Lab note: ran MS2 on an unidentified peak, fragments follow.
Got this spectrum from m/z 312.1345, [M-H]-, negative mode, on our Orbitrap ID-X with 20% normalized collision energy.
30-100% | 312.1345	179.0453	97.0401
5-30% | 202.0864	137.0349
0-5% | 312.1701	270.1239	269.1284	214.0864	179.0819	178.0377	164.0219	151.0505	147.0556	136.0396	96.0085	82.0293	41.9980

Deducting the [M-H]- adduct from the precursor gives 312.1345 + 1.0073 = 313.1418 Da.
Got 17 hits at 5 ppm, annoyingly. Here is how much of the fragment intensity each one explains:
C11H20N7O2P +0.5 ppm, 47%
C15H21F2N3S -2.1 ppm, 53%
C17H19N3O3 -2.8 ppm, 100%
Annotation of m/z 97.0401 as C4H5N2O- requires C17H19N3O3; C15H21F2N3S cannot supply it.
Formula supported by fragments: C17H19N3O3, -2.8 ppm, RDBE 10.
Proposed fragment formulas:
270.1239 C15H16N3O2-, loss of C2H2O
202.0864 C12H12NO2-, loss of C5H6N2O
179.0453 C8H7N2O3-, loss of C9H11N
137.0349 C6H5N2O2-, loss of C11H13NO
97.0401 C4H5N2O-, loss of C13H13NO2
96.0085 C4H2NO2-, loss of C13H16N2O
82.0293 C4H4NO-, loss of C13H14N2O2
Substructures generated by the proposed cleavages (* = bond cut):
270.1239 *C(CN(*)c1ccc(CC)cc1)C(=O)Nc1cc(C)on1
202.0864 *Cc1ccc(N2CC(C(*)=O)CC2=O)cc1
179.0453 *C(=O)CC(*)C(=O)Nc1cc(C)on1
137.0349 *C(*)C(=O)Nc1cc(C)on1
The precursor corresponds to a C17H19N3O3 species with structure CCc1ccc(N2CC(C(=O)Nc3cc(C)on3)CC2=O)cc1.
